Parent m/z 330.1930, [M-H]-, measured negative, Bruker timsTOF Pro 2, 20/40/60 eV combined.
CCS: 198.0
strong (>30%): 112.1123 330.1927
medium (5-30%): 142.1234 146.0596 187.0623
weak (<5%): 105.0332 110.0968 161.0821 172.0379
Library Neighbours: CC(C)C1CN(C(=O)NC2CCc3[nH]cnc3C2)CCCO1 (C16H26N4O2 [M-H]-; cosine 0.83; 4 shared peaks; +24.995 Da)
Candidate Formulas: C17H33NOS2 (-0.2 ppm), C17H25N5O2 (-1.7 ppm), C15H24F3N5 (+5.7 ppm); 17 CHNOPSFCl formulas within 10 ppm
Formula: C17H25N5O2
Precursor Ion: C17H24N5O2-
Smiles: Cc1nn(C)c2ncc(NC(=O)N3CCCOC(C(C)C)C3)cc12
